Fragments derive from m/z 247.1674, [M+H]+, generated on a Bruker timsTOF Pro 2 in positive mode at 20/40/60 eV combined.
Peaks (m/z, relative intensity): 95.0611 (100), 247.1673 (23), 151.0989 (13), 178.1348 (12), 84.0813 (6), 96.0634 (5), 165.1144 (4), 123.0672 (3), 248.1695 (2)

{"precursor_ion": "C12H19N6+", "diagnostic_ions": "84.0813 = tetrahydropyridinium (piperidine type)", "formula": "C12H18N6", "rdbe": "7", "smiles": "Cn1nccc1CN1CCCCC1c1nc[nH]n1", "name": "1-[(1-methyl-1H-pyrazol-5-yl)methyl]-2-(1H-1,2,4-triazol-3-yl)piperidine"}
